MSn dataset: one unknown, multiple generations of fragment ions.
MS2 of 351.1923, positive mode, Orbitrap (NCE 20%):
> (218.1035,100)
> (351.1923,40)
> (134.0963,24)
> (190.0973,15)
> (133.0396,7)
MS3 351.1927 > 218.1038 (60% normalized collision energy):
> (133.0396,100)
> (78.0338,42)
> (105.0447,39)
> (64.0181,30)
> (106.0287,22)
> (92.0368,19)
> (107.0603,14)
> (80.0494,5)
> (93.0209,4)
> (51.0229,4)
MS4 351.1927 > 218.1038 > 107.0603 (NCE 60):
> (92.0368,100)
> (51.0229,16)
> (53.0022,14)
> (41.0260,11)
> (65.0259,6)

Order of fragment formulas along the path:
C19H23N6O+ -(C9H11N)-> C10H12N5O+ -(C4H5N3O)-> C6H7N2+
adduct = [M+H]+
formula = C19H22N6O
smiles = CC(CNC(=O)c1cnc2c(c1)nnn2C)N1CCc2ccccc2C1
